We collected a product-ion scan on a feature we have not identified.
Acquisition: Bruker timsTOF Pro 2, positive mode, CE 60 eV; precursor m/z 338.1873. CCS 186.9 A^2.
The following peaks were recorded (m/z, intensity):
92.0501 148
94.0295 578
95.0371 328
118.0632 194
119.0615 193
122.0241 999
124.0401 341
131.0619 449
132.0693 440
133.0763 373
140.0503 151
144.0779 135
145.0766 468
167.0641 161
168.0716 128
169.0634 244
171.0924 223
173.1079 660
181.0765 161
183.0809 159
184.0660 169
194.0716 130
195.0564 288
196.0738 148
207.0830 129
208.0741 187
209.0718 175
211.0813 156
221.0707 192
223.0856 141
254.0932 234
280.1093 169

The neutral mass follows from [M+H]+ as 338.1873 - 1.0073 = 337.1800 Da.
29 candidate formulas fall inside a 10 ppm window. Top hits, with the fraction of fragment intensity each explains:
C17H24FN3O3 -0.4 ppm, 73%
C18H28NO3P -1.9 ppm, 78%
C20H23N3O2 +3.0 ppm, 89%
C15H24ClN7 +5.5 ppm, 79%
C13H20FN9O +7.5 ppm, 78%
Selected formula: C20H23N3O2 (error +3.0 ppm, RDBE 11).
Here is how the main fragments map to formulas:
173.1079 C11H13N2+, loss of C9H11NO2
145.0766 C9H9N2+, loss of C11H15NO2
133.0763 C8H9N2+, loss of C12H15NO2
132.0693 C8H8N2+, loss of C12H16NO2
131.0619 C8H7N2+, loss of C12H17NO2
122.0241 C6H4NO2+, loss of C14H20N2
94.0295 C5H4NO+, loss of C15H20N2O
For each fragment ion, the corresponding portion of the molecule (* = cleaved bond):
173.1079 *N1CCN(C2CC2)c2ccccc21
133.0763 *N1CCN(*)c2ccccc21
132.0693 *N1CCN(*)c2ccccc21
131.0619 *N1CCN(*)c2ccccc21
Answer: C20H23N3O2, CC(C)Oc1ccc(C(=O)N2CCN(C3CC3)c3ccccc32)cn1
